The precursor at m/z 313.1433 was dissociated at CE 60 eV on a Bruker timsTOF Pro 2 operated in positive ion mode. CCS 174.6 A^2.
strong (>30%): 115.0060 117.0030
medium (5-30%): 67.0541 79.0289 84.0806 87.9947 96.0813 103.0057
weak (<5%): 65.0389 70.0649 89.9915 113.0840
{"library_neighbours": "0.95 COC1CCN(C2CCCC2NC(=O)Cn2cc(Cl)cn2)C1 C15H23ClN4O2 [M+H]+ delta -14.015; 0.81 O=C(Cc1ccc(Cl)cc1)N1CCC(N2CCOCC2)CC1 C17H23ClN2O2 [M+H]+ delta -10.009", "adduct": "[M+H]+", "candidate_formulas": "C11H24N2O6S (+1.7 ppm), C14H21ClN4O2 (+2.3 ppm), C9H18F6N4O (-7.9 ppm); 39 CHNOPSFCl formulas within 10 ppm", "formula": "C14H21ClN4O2", "precursor_ion": "C14H22ClN4O2+", "fragments": "115.0060 C4H4ClN2+; 103.0057 C3H4ClN2+; 96.0813 C6H10N+; 84.0806 C5H10N+; 79.0289 C4H3N2+; 70.0649 C4H8N+; 67.0541 C5H7+; 65.0389 C5H5+", "smiles": "O=C(Cn1cc(Cl)cn1)NC1CCCC1N1CCC(O)C1", "name": "2-(4-chloro-1H-pyrazol-1-yl)-N-[(1R,2S)-2-(3-hydroxypyrrolidin-1-yl)cyclopentyl]acetamide"}
